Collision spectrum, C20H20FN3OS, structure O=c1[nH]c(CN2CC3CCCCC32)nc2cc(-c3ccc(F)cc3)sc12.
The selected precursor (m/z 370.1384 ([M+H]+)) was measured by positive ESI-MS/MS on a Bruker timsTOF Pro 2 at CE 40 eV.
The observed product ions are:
	95.0862 / 17 (C7H11+)
	124.1129 / 11 (C8H14N+)
	204.0286 / 4
	220.0232 / 3
	229.0237 / 25 (C12H6FN2S+)
	230.0128 / 12
	231.0395 / 3 (C12H8FN2S+)
	232.0240 / 42
	247.0349 / 30 (C12H8FN2OS+)
	259.0350 / 100 (C13H8FN2OS+)
	276.0612 / 8 (C13H11FN3OS+)
	288.0612 / 53 (C14H11FN3OS+)
